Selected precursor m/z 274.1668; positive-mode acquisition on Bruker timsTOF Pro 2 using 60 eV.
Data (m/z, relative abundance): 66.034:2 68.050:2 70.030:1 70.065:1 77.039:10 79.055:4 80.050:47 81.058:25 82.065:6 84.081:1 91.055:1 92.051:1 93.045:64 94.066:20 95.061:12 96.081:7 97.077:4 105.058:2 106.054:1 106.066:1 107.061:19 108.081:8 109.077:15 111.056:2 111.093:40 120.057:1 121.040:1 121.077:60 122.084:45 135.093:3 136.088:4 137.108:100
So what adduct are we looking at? [M+H]+. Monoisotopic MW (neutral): 273.1590. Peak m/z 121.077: C7H9N2+. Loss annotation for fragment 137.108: C6H7N3O. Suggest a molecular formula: C14H19N5O. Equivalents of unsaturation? 8. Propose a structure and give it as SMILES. c1nc(C)cnc1C(=O)NC(C)c1c(C)nn(C)c1C.
